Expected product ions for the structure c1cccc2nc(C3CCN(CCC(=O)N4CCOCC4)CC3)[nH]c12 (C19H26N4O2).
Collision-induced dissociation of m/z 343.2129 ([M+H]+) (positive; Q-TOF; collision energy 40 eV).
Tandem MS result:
  94.066/2 <C6H8N+>
  96.082/100 <C6H10N+>
  119.061/6 <C7H7N2+>
  171.092/7 <C11H11N2+>
  214.135/84 <C13H16N3+>
Collision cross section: 183.1
